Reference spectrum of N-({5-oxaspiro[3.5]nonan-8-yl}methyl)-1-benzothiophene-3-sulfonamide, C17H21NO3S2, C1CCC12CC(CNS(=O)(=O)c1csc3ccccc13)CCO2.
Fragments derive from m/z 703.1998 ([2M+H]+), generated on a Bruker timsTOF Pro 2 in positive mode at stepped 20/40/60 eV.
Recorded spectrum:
[352.1046, 1000];[225.9995, 141];[196.9728, 409];[155.1307, 117];[139.1125, 76];[121.1016, 88];[93.0704, 119]
